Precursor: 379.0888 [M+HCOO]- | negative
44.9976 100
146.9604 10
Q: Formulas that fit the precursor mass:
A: C17H19ClN2OS (-0.2 ppm), C7H17ClF2N8OS (+1.0 ppm), C12H16F2N4O3S (-1.6 ppm); 39 CHNOPSFCl formulas within 5 ppm
Q: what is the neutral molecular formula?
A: C17H19ClN2OS
Q: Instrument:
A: Orbitrap ID-X
Q: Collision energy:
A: NCE 60
